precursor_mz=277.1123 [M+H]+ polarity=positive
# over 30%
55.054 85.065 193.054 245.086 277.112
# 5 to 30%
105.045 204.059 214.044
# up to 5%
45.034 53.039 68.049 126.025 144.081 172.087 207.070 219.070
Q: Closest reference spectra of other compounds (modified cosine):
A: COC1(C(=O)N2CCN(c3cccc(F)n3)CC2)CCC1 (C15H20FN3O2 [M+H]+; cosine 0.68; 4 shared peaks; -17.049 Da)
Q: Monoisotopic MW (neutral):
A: 276.1045
Q: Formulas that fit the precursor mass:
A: C14H22Cl2O (+0.9 ppm), C13H16N4OS (+2.0 ppm), C8H11F3N8 (-3.1 ppm), C12H18ClFN2O2 (+3.4 ppm), C18H13FN2 (-4.5 ppm); 14 CHNOPSFCl formulas within 5 ppm
Q: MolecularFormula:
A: C13H16N4OS
Q: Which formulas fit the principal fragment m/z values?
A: 245.086 C12H13N4S+; 214.044 C11H8N3S+; 193.054 C8H9N4S+; 85.065 C5H9O+; 55.054 C4H7+
Q: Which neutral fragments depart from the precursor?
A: CH4O (methanol) to 245.086
Q: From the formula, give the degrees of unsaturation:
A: 8
Q: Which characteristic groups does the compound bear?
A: methoxy; pyridine
Q: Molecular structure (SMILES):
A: COC1CC(N(C)c2nnc(-c3ccccn3)s2)C1
Q: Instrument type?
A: Orbitrap ID-X
Q: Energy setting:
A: 30% (normalized)
